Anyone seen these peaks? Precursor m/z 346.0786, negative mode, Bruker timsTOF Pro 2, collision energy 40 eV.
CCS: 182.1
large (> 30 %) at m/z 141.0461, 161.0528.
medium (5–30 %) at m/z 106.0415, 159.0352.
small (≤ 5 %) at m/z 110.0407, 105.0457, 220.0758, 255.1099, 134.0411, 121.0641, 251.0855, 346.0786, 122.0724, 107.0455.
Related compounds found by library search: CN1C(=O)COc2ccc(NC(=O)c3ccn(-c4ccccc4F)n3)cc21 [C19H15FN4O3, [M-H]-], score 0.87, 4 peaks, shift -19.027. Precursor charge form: [M-H]-. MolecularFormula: C15H14FN5O2S. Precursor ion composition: C15H13FN5O2S-. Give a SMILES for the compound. Cc1cc(C)nc(NS(=O)(=O)c2cnn(-c3ccccc3F)c2)n1.
